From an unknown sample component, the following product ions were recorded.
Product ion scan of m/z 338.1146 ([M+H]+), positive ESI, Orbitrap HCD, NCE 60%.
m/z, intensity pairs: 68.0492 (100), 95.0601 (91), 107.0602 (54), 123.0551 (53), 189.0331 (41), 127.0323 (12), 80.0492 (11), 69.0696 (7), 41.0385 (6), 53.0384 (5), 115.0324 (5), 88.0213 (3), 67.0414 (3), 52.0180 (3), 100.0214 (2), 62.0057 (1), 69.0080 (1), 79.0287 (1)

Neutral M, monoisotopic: 337.1072. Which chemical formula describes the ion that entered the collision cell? C13H19F3N3O2S+. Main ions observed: 127.0323 C5H7N2S+, 107.0602 C6H7N2+, 95.0601 C5H7N2+. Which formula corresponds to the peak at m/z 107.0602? C6H7N2+. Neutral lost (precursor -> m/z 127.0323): C8H12F3NO2. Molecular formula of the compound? C13H18F3N3O2S. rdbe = 5. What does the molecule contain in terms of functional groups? sulfonamide, imidazole, trifluoromethyl. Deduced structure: O=S(=O)(c1cnc2n1CCC2)N(CC(F)(F)F)C1CCCC1.
